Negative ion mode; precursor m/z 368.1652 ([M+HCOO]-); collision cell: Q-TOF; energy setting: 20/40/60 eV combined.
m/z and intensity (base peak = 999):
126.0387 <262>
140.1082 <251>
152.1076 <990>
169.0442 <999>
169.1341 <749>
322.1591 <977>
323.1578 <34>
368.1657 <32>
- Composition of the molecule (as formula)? C16H25N3O2S
- Candidate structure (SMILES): N(Cc1ccc(C)s1)C(=O)NCCC(=O)NC1CCCCC1
